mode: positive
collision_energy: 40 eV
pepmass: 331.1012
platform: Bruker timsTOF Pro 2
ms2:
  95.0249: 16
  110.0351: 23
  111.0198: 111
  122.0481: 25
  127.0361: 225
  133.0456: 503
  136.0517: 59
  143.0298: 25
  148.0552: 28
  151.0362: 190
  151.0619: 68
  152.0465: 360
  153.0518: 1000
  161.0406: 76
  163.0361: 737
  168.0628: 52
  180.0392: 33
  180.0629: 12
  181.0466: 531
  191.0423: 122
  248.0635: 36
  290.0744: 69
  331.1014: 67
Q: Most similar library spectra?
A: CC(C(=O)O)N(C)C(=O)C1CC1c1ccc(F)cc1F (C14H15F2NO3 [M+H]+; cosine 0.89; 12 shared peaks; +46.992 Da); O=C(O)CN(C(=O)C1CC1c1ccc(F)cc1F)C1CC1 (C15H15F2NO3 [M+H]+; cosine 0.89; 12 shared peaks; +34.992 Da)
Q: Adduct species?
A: [M+H]+
Q: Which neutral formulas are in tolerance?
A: C16H12F2N4O2 (+3.3 ppm), C21H15ClN2 (+4.7 ppm), C10H22N2O6S2 (+6.0 ppm), C13H25Cl2O3P (+6.3 ppm), C14H22Cl2F2O2 (-7.8 ppm); 74 CHNOPSFCl formulas within 10 ppm
Q: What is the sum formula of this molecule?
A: C16H12F2N4O2
Q: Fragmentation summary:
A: 191.0423 C10H5F2N2+, 153.0518 C9H7F2+, 151.0619 C6H7N4O+, 151.0362 C9H5F2+, 127.0361 C7H5F2+
Q: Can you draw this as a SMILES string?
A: COc1cc(-c2noc(C3CC3c3ccc(F)cc3F)n2)ncn1
Q: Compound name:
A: rac-4-{5-[(1R,2R)-2-(2,4-difluorophenyl)cyclopropyl]-1,2,4-oxadiazol-3-yl}-6-methoxypyrimidine
